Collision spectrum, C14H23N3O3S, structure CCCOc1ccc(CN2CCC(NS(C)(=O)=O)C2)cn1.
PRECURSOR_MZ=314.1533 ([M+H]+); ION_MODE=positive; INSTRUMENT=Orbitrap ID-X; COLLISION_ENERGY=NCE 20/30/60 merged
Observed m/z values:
[53.0384, 0.04] | [80.0491, 0.10] |
[108.0440, 1.00] | [150.0912, 0.59] |
[314.1525, 0.06]
